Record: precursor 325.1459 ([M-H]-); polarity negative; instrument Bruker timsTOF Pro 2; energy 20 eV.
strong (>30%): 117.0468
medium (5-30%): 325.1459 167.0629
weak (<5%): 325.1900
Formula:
C18H19FN4O
Any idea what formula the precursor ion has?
C18H18FN4O-
Can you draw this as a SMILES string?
O=C(NCCCn1cnc2ccccc21)NCc1ccc(F)cc1
Identify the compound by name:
3-[3-(1H-1,3-benzodiazol-1-yl)propyl]-1-[(4-fluorophenyl)methyl]urea
